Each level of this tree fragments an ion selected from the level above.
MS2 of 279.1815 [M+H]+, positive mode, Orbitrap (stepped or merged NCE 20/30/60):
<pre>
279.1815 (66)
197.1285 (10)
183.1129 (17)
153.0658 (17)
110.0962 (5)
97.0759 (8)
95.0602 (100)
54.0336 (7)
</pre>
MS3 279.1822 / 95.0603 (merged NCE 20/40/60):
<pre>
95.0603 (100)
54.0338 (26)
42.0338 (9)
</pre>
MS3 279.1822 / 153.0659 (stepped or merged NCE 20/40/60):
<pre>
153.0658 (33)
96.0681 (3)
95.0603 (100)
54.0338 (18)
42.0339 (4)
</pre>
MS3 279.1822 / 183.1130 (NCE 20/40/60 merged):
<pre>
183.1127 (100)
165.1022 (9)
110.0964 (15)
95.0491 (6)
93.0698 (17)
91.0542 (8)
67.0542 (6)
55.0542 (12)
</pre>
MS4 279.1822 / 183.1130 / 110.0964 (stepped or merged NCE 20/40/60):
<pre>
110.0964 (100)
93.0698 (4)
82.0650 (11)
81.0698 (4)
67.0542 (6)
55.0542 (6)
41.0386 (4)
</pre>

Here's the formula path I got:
C14H23N4O2+, minus C9H16N2O2 gives C5H7N2+
C14H23N4O2+, minus C7H14N2 gives C7H9N2O2+
C14H23N4O2+, minus C5H8N2 gives C9H15N2O2+, minus C2H3NO2 gives C7H12N+
Neutral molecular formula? C14H22N4O2
Any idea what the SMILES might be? C(OCc1nccn1C)C(=O)NC12CCCC1NCC2
